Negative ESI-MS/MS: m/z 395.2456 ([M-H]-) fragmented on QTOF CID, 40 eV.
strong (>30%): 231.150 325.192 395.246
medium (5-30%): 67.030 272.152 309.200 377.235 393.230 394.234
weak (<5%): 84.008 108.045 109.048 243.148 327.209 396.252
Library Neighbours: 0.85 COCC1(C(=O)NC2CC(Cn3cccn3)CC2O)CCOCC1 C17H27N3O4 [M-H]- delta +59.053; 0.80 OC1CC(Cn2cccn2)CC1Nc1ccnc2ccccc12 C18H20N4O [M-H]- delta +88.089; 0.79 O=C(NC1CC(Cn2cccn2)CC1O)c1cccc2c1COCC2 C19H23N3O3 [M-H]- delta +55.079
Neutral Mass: 396.2525
Formula: C23H32N4O2
Fragments: 377.235 C23H29N4O-; 309.200 C20H25N2O-; 272.152 C16H20N2O2-; 231.150 C14H19N2O-; 108.045 C6H6NO-; 84.008 C3H2NO2-; 67.030 C3H3N2-
Rdbe: 10
Groups: amide, alcohol, tertiary amine, benzene ring, piperidine, pyrazole
Smiles: C1CN(Cc2ccccc2)CCC1(C)C(=O)NC1CC(Cn2cccn2)CC1O
